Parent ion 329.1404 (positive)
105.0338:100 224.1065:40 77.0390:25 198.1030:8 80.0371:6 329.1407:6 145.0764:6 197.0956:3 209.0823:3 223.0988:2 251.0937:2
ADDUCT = [M+H]+
CANDIDATE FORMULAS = C13H22F2O7 (-0.7 ppm), C9H18F6N4O2 (-0.8 ppm), C20H16N4O (+2.2 ppm), C17H26ClO2P (-8.4 ppm); 50 CHNOPSFCl formulas within 10 ppm
FORMULA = C20H16N4O
FRAGMENTS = 105.0338 C7H5O+; 77.0390 C6H5+
GROUPS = amide, benzene ring, imidazole, pyrimidine
NAME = N-[2-(4-methylphenyl)imidazo[1,2-a]pyrimidin-3-yl]benzamide
SMILES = Cc1ccc(-c2nc3ncccn3c2NC(=O)c2ccccc2)cc1
INSTRUMENT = Bruker timsTOF Pro 2
COLLISION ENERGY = 40 eV
CCS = 180.8
